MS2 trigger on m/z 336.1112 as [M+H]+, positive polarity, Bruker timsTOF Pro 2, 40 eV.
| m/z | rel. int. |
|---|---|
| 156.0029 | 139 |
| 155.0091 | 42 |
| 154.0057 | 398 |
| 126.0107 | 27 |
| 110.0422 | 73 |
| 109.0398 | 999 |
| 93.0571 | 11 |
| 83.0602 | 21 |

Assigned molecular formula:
C16H18ClN3O3
Candidate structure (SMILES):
Cc1cc(C(=O)Nc2ccc(C(=O)O)c(Cl)c2)nn1C(C)(C)C
